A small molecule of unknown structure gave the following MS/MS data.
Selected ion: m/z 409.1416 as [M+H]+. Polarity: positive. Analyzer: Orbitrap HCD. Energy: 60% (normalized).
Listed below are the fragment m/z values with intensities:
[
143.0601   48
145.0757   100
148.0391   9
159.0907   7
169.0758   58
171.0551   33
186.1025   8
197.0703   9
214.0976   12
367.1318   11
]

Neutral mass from [M+H]+: 409.1416 - 1.0073 = 408.1343 Da.
Of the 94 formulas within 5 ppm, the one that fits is C22H21ClN4O2 (-2.4 ppm, RDBE 14).
With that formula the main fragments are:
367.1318 C20H20ClN4O+, loss of ketene (C2H2O)
214.0976 C12H12N3O+, loss of C10H10ClNO
197.0703 C12H9N2O+, loss of C10H13ClN2O
171.0551 C10H7N2O+, loss of C12H15ClN2O
169.0758 C11H9N2+, loss of C11H13ClN2O2
145.0757 C9H9N2+, loss of C13H13ClN2O2
143.0601 C9H7N2+, loss of C13H15ClN2O2
These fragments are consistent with N-{4-[4-(2-CHLOROPHENYL)PIPERAZINE-1-CARBONYL]QUINOLIN-8-YL}ACETAMIDE, C22H21ClN4O2 (CC(=O)Nc1cccc2c(C(=O)N3CCN(c4ccccc4Cl)CC3)ccnc12).
